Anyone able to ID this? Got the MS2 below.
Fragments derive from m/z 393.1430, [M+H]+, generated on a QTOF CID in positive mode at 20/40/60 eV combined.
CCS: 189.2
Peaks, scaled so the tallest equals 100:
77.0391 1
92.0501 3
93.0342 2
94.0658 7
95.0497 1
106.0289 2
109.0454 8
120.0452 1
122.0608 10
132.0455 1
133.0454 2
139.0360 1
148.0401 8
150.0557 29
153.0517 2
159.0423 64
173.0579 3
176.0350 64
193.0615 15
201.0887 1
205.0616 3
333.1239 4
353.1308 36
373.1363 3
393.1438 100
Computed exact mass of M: 392.1348. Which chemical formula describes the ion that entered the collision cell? C20H20F3N2O3+. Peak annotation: 353.1308 C20H18FN2O3+; 193.0615 C9H9N2O3+; 176.0350 C9H6NO3+. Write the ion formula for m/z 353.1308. C20H18FN2O3+. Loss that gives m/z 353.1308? F2H2. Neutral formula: C20H19F3N2O3. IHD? 11. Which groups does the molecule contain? amide; lactam; benzene ring; trifluoromethyl. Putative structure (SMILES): CC(C)(CNC(=O)c1ccc2c(c1)NC(=O)CO2)c1ccc(C(F)(F)F)cc1.
